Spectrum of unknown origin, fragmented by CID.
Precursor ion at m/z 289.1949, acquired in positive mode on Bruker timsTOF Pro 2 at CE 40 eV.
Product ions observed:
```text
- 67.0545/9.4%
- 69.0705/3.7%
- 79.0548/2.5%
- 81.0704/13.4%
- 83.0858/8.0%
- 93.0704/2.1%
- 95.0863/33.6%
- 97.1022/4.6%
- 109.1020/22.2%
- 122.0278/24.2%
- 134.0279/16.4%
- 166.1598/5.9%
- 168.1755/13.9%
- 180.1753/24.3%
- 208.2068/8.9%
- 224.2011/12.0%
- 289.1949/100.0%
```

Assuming [M+H]+, what neutral mass results? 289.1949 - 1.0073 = 288.1876 Da.
A 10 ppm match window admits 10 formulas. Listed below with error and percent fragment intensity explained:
C12H22F2N6 +0.8 ppm, 90%
C14H28N2O2S +1.6 ppm, 100%
C14H25FN2O3 +9.4 ppm, 80%
Assigning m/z 208.2068 as C14H26N+ works for C14H28N2O2S; the same peak has no subformula in C12H22F2N6.
Fragment-based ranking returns C14H28N2O2S; error = +1.6 ppm, RDBE = 2.
Can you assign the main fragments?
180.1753 C12H22N+, loss of C2H7NO2S
168.1755 C11H22N+, loss of C3H7NO2S
134.0279 C4H8NO2S+, loss of C10H21N
122.0278 C3H8NO2S+, loss of C11H21N
109.1020 C8H13+, loss of C6H16N2O2S
95.0863 C7H11+, loss of C7H18N2O2S
81.0704 C6H9+, loss of C8H20N2O2S
Fragment-to-structure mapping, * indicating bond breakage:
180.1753 *CN1CCCC2(CCCCCC2)C1
168.1755 *N1CCCC2(CCCCCC2)C1
122.0278 *CCCS(N)(=O)=O
95.0863 *C1(*)CCCCCC1
Our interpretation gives 3-{2-azaspiro[5.6]dodecan-2-yl}propane-1-sulfonamide (C14H28N2O2S): NS(=O)(=O)CCCN1CCCC2(CCCCCC2)C1
